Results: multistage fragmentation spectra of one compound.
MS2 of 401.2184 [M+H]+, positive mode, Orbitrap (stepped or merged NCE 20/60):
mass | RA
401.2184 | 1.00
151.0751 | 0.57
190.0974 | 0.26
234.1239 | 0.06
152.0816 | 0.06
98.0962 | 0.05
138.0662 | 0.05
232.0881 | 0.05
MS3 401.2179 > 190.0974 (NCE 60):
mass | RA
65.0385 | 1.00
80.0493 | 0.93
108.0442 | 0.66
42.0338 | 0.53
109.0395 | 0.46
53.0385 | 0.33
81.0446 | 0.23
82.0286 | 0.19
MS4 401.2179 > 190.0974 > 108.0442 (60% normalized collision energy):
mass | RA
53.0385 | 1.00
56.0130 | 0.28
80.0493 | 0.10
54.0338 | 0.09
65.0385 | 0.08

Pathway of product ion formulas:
C21H29N4O4+ -(C11H17NO3)-> C10H12N3O+
{"formula": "C21H28N4O4", "smiles": "COc1cc(CNC(=O)CC2CCN(c3ccnc(OC)n3)CC2)cc(OC)c1", "name": "N-[(3,5-DIMETHOXYPHENYL)METHYL]-2-[1-(2-METHOXYPYRIMIDIN-4-YL)PIPERIDIN-4-YL]ACETAMIDE"}
